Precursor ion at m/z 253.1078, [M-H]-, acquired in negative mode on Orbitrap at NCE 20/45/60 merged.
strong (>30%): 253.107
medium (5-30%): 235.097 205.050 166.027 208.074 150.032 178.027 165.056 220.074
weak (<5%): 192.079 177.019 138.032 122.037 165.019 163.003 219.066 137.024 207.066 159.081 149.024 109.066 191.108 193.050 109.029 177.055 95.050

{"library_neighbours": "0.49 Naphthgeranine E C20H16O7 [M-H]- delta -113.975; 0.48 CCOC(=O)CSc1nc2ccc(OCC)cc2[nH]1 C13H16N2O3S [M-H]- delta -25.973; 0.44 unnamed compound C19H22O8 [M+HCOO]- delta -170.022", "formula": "C13H18O5", "fragments": "235.097 C13H15O4-, 220.074 C12H12O4-, 208.074 C11H12O4-, 205.050 C11H9O4-, 178.027 C9H6O4-, 166.027 C8H6O4-, 165.056 C9H9O3-, 150.032 C8H6O3-", "np_class": "Polyketides / Phloroglucinols", "smiles": "CCCC(=O)c1c(OC)cc(O)c(CCO)c1O", "name": "Phomalone"}
